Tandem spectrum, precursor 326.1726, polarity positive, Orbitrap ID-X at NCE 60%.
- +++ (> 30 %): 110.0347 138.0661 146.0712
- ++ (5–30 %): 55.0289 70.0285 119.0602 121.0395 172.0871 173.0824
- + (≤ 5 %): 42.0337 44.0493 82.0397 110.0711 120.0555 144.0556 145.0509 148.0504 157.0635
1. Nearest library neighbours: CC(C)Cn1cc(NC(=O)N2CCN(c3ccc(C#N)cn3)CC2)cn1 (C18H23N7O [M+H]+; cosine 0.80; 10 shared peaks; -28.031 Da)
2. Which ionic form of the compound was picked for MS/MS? [M+H]+
3. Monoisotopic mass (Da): 325.1651
4. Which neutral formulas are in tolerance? C16H19N7O (+0.7 ppm), C8H20F5N7O (+1.2 ppm), C12H24FN3O6 (+1.3 ppm), C13H28FN3OS2 (-1.4 ppm); 18 CHNOPSFCl formulas within 5 ppm
5. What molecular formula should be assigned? C16H19N7O
6. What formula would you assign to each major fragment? 173.0824 C9H9N4+; 172.0871 C10H10N3+; 146.0712 C8H8N3+; 138.0661 C6H8N3O+; 121.0395 C6H5N2O+; 119.0602 C7H7N2+; 110.0347 C4H4N3O+; 70.0285 C3H4NO+
7. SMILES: C1CN(c2ccc(C#N)cn2)CCN1C(=O)Nc1cnn(CC)c1
8. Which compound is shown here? 4-(5-cyanopyridin-2-yl)-N-(1-ethyl-1H-pyrazol-4-yl)piperazine-1-carboxamide
